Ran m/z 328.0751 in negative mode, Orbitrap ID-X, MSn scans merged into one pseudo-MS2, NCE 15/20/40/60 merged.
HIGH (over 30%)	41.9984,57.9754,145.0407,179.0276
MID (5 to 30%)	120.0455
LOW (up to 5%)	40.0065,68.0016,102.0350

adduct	[M-H]-
formula	C16H15N3O3S
groups	amide; methoxy; urea; benzene ring
smiles	COc1cccc(NC(=O)NC(=S)NC(=O)c2ccccc2)c1
